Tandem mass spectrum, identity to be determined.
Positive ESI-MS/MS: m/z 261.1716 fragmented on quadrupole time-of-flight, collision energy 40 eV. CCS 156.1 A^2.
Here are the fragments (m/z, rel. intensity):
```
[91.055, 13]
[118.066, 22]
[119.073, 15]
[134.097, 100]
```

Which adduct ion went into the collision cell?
[M+H]+
What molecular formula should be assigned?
C14H20N4O
Record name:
N,N-dimethyl-2-({methyl[(5-methyl-1,3,4-oxadiazol-2-yl)methyl]amino}methyl)aniline
SMILES:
CN(C)c1ccccc1CN(C)Cc1nnc(C)o1
